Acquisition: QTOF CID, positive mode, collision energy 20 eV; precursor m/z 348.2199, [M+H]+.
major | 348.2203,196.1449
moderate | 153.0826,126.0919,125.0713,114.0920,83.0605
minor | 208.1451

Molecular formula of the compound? C18H26FN5O. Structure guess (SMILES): CCN1CCOC(CNC(C)c2cncc(F)c2)C1c1cncn1C.
